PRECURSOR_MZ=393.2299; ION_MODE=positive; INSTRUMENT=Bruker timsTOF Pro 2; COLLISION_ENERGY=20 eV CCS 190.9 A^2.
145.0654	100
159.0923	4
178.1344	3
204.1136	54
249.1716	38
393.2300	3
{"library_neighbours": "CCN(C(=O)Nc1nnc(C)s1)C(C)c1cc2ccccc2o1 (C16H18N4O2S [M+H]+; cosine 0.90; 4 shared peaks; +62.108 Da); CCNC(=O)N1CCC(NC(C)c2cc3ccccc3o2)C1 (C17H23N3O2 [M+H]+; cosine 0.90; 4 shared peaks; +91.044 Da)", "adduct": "[M+H]+", "formula": "C23H28N4O2", "precursor_ion": "C23H29N4O2+", "smiles": "CCN(C(=O)NC1CCN(c2ccccn2)CC1)C(C)c1cc2ccccc2o1"}
